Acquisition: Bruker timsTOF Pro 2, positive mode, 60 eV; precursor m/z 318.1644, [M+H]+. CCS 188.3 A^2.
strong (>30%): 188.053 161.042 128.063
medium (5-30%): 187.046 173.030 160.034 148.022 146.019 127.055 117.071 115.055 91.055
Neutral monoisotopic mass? 317.1562. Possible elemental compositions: C14H24FN3O2S (-0.6 ppm), C12H18F3N7 (-1.4 ppm), C16H28ClNOS (-2.8 ppm), C17H23N3OS (+3.0 ppm), C19H24ClNO (+7.8 ppm); 32 CHNOPSFCl formulas within 10 ppm. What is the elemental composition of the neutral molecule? C17H23N3OS. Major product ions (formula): 188.053 C11H10NS+; 187.046 C11H9NS+; 173.030 C10H7NS+; 128.063 C10H8+; 127.055 C10H7+; 117.071 C9H9+; 115.055 C9H7+; 91.055 C7H7+. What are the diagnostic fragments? 91.055 = benzyl/tropylium. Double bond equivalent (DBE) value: 8. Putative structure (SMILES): Cc1ncsc1-c1ccc(CN2CCN(CCO)CC2)cc1.
